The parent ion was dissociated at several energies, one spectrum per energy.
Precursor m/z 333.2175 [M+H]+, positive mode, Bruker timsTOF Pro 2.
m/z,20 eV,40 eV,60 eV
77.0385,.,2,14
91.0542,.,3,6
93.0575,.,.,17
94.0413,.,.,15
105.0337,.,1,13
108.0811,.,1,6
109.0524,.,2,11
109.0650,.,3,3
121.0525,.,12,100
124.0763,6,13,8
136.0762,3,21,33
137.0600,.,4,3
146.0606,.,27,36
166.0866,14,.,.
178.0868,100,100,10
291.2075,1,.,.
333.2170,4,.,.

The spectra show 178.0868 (C10H12NO2+) as the strongest signal at low energy, with 121.0525 (C7H7NO+) taking its place at high energy.
Fragments	178.0868 C10H12NO2+; 166.0866 C9H12NO2+; 146.0606 C9H8NO+; 136.0762 C8H10NO+; 124.0763 C7H10NO+; 121.0525 C7H7NO+; 109.0524 C6H7NO+; 105.0337 C7H5O+
Formula	C19H28N2O3
Smiles	C1CCCCCC1CC(=O)NCc1ccc(OC)c(NC(C)=O)c1
